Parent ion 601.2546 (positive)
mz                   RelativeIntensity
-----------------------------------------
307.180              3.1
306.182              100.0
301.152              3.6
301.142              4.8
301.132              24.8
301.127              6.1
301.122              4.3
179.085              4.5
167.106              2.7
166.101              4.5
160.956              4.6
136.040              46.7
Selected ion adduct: [2M+H]+. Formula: C15H16N4O3. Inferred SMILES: Cc1ccnc(O)c1C(=O)N1CCc2c(ncn(C)c2=O)C1. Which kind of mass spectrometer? Bruker timsTOF Pro 2. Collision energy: 40 eV.
